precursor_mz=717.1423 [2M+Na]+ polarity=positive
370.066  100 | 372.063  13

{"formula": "C16H17N3O2S2", "rdbe": "10", "instrument": "Bruker timsTOF Pro 2", "collision_energy": "60 eV", "ccs": "256.0"}
